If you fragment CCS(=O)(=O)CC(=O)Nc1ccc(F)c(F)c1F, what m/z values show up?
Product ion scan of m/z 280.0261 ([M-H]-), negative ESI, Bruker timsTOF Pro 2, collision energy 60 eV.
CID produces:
63.963 730 O2S-
77.979 180 CH2O2S-
78.987 1000 CH3O2S-
